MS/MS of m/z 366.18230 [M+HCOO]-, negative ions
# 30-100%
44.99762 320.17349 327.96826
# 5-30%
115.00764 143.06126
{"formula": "C20H23N3O", "smiles": "COc1ccc(CN2CCCC(c3nc4ccccc4[nH]3)C2)cc1", "instrument": "Orbitrap ID-X", "collision_energy": "stepped or merged NCE 15/20/60"}
